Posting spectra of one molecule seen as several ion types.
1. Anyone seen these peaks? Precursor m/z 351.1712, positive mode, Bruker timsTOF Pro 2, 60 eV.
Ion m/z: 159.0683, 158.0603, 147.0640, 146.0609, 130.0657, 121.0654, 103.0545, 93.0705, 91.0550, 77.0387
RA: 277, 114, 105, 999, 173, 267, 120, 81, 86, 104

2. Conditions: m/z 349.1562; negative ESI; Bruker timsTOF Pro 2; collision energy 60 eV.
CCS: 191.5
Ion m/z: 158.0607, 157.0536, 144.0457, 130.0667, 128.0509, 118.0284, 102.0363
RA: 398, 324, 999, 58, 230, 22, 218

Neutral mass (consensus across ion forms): 350.1639 from 351.1712 as [M+H]+, 350.1635 from 349.1562 as [M-H]-
1. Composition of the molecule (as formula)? C21H22N2O3
2. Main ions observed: from the [M-H]- precursor, 158.0607 C10H8NO-; 157.0536 C10H7NO-; 144.0457 C9H6NO-; 130.0667 C9H8N-; 128.0509 C9H6N-
3. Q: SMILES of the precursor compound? CCOc1ccc(C(C)NC(=O)Cn2ccc(=O)c3ccccc32)cc1
